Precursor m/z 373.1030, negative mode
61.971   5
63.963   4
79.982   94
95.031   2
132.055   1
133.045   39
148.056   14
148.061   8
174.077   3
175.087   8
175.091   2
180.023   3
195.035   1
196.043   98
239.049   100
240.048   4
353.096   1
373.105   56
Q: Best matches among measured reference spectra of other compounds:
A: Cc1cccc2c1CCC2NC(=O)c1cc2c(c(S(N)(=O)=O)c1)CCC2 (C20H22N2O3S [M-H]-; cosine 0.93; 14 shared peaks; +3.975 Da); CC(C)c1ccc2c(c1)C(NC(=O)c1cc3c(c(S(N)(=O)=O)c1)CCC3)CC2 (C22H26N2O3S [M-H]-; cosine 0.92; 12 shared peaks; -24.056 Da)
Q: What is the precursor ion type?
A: [M-H]-
Q: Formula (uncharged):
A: C19H19FN2O3S
Q: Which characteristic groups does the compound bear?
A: amide; sulfonamide; benzene ring; aryl fluoride
Q: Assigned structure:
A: NS(=O)(=O)c1cc(C(=O)NC2CCc3cc(F)ccc32)cc2c1CCC2
Q: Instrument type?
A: Bruker timsTOF Pro 2
Q: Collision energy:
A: 40 eV
Q: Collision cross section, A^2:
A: 198.1
